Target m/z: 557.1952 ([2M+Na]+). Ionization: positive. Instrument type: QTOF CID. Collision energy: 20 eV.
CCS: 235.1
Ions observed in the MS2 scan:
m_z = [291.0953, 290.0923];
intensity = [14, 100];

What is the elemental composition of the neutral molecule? C14H18ClNO2
